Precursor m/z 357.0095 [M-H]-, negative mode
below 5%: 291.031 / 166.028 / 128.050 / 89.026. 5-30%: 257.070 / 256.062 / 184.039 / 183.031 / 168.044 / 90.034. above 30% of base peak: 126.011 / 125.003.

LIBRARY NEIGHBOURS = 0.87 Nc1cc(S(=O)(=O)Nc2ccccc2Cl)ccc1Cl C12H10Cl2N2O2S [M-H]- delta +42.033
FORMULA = C17H11ClN2O3S
FRAGMENTS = 168.044 C11H6NO-, 90.034 C6H4N-
SMILES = O=C1Nc2cccc3cc(S(=O)(=O)Nc4ccccc4Cl)cc1c23
INSTRUMENT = Orbitrap ID-X
COLLISION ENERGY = NCE 60%
